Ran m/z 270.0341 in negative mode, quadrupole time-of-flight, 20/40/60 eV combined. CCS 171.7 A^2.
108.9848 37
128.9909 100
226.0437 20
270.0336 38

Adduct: [M-H]-
Candidate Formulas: C12H11ClFNO3 (+0.8 ppm), C7H12Cl2FN5O (+4.0 ppm), C8H9F4N3OS (+4.2 ppm); 33 CHNOPSFCl formulas within 10 ppm
Formula: C12H11ClFNO3
Fragments: 226.0437 C11H10ClFNO-, 128.9909 C6H3ClF-, 108.9848 C6H2Cl-
Rdbe: 7
Name: 1-(4-chloro-2-fluorobenzoyl)pyrrolidine-3-carboxylic acid
Smiles: O=C(O)C1CCN(C(=O)c2ccc(Cl)cc2F)C1
